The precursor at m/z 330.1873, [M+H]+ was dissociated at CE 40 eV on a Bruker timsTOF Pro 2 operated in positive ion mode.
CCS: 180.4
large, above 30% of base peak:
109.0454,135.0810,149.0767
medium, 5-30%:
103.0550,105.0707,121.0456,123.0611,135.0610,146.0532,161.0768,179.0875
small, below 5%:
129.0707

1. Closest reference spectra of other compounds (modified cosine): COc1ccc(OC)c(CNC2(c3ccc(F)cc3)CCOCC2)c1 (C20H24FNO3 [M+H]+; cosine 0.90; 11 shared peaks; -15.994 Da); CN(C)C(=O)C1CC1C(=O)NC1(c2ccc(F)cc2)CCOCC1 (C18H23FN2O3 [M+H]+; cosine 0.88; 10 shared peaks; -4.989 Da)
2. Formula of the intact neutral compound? C20H24FNO2
3. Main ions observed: 179.0875 C11H12FO+, 161.0768 C11H10F+, 149.0767 C10H10F+, 146.0532 C10H7F+, 135.0610 C9H8F+, 123.0611 C8H8F+, 121.0456 C8H6F+, 109.0454 C7H6F+
4. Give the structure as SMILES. COc1cc(CNC2(c3cccc(F)c3)CCOCC2)ccc1C
